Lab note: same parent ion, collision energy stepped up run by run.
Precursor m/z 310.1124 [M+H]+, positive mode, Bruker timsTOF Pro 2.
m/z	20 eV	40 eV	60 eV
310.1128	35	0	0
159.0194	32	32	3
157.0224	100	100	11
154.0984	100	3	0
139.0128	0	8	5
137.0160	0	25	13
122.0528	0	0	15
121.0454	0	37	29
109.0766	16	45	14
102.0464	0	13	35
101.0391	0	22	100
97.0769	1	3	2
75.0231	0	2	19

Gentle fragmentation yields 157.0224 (C8H7ClF+) as the main ion, while stronger fragmentation makes 101.0391 (C8H5+) the main ion.
Annotate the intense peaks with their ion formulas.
157.0224 C8H7ClF+; 154.0984 C7H12N3O+; 122.0528 C8H7F+; 121.0454 C8H6F+; 109.0766 C6H9N2+; 101.0391 C8H5+; 75.0231 C6H3+
Molecular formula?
C15H17ClFN3O
Any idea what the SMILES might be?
Cc1cc(C)n(CC(=O)NC(C)c2ccc(F)cc2Cl)n1
Molecule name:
N-[(1R)-1-(2-chloro-4-fluorophenyl)ethyl]-2-(3,5-dimethyl-1H-pyrazol-1-yl)acetamide
